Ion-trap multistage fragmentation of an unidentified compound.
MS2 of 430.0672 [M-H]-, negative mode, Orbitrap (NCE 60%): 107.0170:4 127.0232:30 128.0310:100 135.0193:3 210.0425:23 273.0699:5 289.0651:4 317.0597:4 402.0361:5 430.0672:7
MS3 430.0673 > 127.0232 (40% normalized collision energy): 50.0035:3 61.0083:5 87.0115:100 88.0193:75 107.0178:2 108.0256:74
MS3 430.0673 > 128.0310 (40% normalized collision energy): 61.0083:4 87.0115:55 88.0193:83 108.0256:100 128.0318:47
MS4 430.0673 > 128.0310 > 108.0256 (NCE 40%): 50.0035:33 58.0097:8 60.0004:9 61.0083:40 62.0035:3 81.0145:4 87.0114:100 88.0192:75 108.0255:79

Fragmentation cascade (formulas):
C20H14F2N3O4S- -(C14H10N2O4S)-> C6H4F2N- -(FH)-> C6H3FN-
FORMULA: C20H15F2N3O4S
SMILES: CCN1C(=O)c2cc(S(=O)(=O)Nc3cc(F)ccc3F)ccc2Oc2cccnc21
